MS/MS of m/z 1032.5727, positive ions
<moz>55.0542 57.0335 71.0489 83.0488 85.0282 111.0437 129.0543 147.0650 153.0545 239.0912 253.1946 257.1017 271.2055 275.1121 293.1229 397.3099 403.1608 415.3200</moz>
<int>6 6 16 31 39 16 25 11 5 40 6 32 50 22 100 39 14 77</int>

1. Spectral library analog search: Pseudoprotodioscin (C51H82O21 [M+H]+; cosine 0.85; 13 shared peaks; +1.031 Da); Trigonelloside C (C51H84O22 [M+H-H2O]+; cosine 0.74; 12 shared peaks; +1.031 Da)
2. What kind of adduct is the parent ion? [M+NH4]+
3. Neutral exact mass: 1014.5399
4. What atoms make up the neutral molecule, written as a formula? C51H82O20
5. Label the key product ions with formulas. 415.3200 C27H43O3+; 397.3099 C27H41O2+; 293.1229 C12H21O8+; 271.2055 C19H27O+; 257.1017 C12H17O6+; 129.0543 C6H9O3+; 85.0282 C4H5O2+; 83.0488 C5H7O+
6. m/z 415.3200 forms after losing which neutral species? C24H43NO17
7. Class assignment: Steroids and steroid derivatives
8. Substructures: alcohol, glycoside, steroid-type tetracycle
9. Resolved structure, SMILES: CC1CCC2(OC1)OC1CC3C4CC=C5CC(OC6OC(CO)C(OC7OC(C)C(OC8OC(C)C(O)C(O)C8O)C(O)C7O)C(O)C6OC6OC(C)C(O)C(O)C6O)CCC5(C)C4CCC3(C)C1C2C
10. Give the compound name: Formosanin C
11. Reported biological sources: Paris polyphylla, Trachycarpus wagnerianus, Trachycarpus fortunei and others
12. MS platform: Orbitrap ID-X, MSn scans merged into one pseudo-MS2
13. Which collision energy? stepped or merged NCE 15/20/40/60
